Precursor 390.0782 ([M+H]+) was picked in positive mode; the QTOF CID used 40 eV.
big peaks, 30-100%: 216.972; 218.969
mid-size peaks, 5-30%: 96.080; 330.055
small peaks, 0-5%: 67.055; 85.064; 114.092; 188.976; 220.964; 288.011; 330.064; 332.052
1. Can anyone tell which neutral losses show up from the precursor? C2H4O2 (acetic acid) to 330.055
2. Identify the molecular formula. C16H20ClNO6S
3. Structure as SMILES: OC(=O)CCN(CC1CCCO1)C(=O)c1cc(S(C)(=O)=O)ccc1Cl
